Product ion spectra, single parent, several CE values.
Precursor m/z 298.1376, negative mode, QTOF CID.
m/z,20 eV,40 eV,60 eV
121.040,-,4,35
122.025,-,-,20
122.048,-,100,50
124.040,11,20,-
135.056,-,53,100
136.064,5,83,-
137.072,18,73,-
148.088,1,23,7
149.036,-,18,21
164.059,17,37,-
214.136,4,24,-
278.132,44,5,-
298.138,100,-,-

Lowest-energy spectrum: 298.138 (C14H18F2N3O2-) on top. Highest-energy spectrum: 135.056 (C7H7N2O-) on top.
ADDUCT: [M-H]-
FRAGMENTS: 278.132 C14H17FN3O2-; 214.136 C10H17FN3O-; 164.059 C8H8N2O2-; 149.036 C7H5N2O2-; 148.088 C8H10N3-; 137.072 C7H9N2O-; 136.064 C7H8N2O-; 135.056 C7H7N2O-
FORMULA: C14H19F2N3O2
SMILES: Cc1noc(C2CC2)c1NC(=O)N1CCCC(F)(F)CC1
